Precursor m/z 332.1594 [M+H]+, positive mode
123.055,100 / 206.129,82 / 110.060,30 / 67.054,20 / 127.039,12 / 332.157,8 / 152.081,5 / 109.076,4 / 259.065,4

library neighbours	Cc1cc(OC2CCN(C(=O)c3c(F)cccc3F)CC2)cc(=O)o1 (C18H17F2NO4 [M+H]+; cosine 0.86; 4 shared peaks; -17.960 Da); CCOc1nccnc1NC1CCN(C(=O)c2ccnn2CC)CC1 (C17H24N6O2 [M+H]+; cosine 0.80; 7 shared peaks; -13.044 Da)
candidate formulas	C18H22FN3S (+0.8 ppm), C13H25F3NO3P (-0.9 ppm), C17H21N3O4 (-3.3 ppm), C11H26ClN3O6 (+3.4 ppm), C15H20F3N3O2 (+4.1 ppm); 20 CHNOPSFCl formulas within 5 ppm
formula	C17H21N3O4
smiles	Cc1cc(C(=O)N2CCC(Oc3cc(C)oc(=O)c3)CC2)n(C)n1
instrument	Orbitrap ID-X
collision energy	stepped or merged NCE 20/30/60
